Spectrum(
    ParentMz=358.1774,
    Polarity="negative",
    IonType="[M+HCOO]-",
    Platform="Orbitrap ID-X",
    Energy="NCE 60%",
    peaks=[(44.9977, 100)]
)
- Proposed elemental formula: C18H23N3O2
- Structure, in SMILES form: c1cc(CC(=O)Nc2cnn(C3CCCC3)c2C)cc(OC)c1
